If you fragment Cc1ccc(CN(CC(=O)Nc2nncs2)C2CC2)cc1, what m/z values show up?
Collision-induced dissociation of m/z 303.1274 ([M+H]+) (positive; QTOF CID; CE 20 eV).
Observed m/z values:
>30%: 105.0702 [C8H9+]. 5-30%: 174.1283 [C12H16N+] 202.1231 [C13H16NO+] 303.1277 [C15H19N4OS+]. <5%: 102.0123 [C2H4N3S+] 197.0499 [C7H9N4OS+] 199.0654 [C7H11N4OS+] 206.0747.
Ion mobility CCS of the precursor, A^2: 170.1
